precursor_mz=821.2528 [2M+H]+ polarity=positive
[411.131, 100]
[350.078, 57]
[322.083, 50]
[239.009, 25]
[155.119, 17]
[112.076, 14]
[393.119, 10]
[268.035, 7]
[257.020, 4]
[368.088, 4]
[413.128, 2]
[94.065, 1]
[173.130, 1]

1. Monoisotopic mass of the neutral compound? 410.1224
2. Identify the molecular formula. C18H20F2N4O3S
3. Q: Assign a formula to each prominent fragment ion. 155.119 C8H15N2O+, 112.076 C6H10NO+
4. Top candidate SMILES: O=C(NCCO)C1CCN(C(=O)c2csc(Nc3cc(F)cc(F)c3)n2)CC1
5. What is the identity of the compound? 1-{2-[(3,5-difluorophenyl)amino]-1,3-thiazole-4-carbonyl}-N-(2-hydroxyethyl)piperidine-4-carboxamide
6. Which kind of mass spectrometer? Bruker timsTOF Pro 2
7. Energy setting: 60 eV
8. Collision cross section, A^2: 265.1
